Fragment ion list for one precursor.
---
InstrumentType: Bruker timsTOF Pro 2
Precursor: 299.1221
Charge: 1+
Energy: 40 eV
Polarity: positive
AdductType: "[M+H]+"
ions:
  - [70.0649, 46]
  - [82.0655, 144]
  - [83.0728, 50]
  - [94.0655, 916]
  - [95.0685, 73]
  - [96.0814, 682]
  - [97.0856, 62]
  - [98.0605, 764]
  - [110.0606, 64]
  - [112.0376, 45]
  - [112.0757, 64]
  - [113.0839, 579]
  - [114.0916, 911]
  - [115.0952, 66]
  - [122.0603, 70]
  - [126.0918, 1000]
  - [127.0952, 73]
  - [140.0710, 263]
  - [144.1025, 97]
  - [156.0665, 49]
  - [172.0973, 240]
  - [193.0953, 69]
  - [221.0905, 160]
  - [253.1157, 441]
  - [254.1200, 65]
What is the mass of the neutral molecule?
298.1140
Lost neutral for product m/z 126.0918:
C4H6F3NO3
Formula:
C11H17F3N2O4
Canonical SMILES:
C(OC)C1(C(=O)O)CCCN1CC(=O)NCC(F)(F)F
